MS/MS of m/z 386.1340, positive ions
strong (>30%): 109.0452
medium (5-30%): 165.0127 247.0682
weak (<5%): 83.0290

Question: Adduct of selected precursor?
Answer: [M+H]+
Question: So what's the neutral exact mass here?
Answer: 385.1260
Question: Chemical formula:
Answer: C20H20FN3O2S
Question: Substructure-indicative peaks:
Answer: 109.0452 = fluorobenzyl
Question: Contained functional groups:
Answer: amide; alcohol; benzene ring; thiophene; pyrazole; aryl fluoride
Question: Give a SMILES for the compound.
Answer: Cc1nn(Cc2ccc(F)cc2)c2sc(C(=O)NC3CC34CC(O)C4)cc12
Question: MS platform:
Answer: Bruker timsTOF Pro 2
Question: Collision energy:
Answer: 40 eV
Question: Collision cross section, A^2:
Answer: 201.6
